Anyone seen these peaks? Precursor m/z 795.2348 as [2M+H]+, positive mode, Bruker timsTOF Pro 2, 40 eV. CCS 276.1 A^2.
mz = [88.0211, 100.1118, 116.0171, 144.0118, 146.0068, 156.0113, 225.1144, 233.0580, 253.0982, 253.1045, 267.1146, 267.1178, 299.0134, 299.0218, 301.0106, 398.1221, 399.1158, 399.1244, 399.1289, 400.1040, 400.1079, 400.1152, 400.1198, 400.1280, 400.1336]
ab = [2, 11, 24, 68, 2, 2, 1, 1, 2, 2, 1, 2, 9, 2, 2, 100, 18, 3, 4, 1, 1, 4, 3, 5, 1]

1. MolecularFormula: C17H23N3O4S2
2. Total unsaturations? 8
3. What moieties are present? amide; lactam; sulfonamide; thioether; benzene ring; piperidine
4. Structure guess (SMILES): CC1CCN(S(=O)(=O)c2ccc(NC(=O)CN3CSCC3=O)cc2)CC1
